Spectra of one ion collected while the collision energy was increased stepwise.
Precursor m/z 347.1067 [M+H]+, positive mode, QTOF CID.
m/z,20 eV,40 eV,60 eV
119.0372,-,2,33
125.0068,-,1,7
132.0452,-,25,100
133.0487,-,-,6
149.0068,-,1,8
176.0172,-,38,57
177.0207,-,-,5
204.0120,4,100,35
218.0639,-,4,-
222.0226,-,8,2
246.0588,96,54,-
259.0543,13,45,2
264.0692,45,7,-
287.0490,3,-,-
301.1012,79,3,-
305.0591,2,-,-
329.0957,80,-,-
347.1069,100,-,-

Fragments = 329.0957 C17H17N2O3S+; 301.1012 C16H17N2O2S+; 259.0543 C13H11N2O2S+; 246.0588 C13H12NO2S+; 204.0120 C10H6NO2S+; 176.0172 C9H6NOS+
Formula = C17H18N2O4S
Smiles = C(C)(C)Oc1ccc(-c2nc(C(=O)NC3(C(=O)O)CC3)cs2)cc1
Name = 1-{2-[4-(propan-2-yloxy)phenyl]-1,3-thiazole-4-amido}cyclopropane-1-carboxylic acid
